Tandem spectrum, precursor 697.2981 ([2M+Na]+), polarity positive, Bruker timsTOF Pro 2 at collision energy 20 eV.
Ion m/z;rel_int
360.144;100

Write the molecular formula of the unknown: C18H19N5O2. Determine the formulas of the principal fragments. 360.144 C18H19N5NaO2+. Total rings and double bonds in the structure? 12.
